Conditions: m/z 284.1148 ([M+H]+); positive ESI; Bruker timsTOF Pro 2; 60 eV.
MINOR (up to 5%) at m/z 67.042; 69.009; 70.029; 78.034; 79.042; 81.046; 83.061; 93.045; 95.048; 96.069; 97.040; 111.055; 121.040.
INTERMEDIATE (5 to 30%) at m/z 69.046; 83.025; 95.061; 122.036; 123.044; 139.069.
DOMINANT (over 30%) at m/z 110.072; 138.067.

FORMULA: C14H13N5O2
SMILES: Cc1cc(NC(=O)c2cc(-c3cccnc3)on2)n(C)n1
